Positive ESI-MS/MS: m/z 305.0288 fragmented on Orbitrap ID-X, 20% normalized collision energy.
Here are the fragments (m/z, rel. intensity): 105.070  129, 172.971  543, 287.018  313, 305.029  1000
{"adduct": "[M+H]+", "formula": "C14H13BrN2O", "smiles": "Cc1ccccc1CC(=O)Nc1ccc(Br)cn1"}
